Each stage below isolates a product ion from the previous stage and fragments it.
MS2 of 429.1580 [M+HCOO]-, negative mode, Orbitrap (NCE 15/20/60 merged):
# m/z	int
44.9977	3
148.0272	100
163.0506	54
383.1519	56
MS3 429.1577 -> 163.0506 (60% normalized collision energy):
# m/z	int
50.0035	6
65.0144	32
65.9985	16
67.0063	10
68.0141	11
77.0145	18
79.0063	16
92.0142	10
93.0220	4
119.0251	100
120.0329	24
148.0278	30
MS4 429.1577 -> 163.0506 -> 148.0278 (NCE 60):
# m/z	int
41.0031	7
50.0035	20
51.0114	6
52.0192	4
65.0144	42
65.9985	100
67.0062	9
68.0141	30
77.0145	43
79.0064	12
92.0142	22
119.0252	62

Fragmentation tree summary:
C21H22FN4O5- -(C13H15FN2O3)-> C8H7N2O2- -(CH3)-> C7H4N2O2-
Assigned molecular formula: C20H21FN4O3
Canonical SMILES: Cn1c(=O)oc2cc(NC(=O)NCC3CCN(c4ccc(F)cc4)C3)ccc21
